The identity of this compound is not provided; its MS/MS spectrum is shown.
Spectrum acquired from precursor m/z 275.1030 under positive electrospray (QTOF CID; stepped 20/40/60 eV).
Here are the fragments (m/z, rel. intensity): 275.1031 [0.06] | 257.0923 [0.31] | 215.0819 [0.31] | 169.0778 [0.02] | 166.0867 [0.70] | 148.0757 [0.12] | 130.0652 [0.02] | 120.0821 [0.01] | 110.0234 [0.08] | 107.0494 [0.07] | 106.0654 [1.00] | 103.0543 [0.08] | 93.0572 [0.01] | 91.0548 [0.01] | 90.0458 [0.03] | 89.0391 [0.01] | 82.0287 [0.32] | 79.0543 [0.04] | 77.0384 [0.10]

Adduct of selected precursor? [M+H]+. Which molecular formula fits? C14H14N2O4. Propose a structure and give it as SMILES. O=C(O)CCc1ccc(NC(=O)Cc2ccon2)cc1.
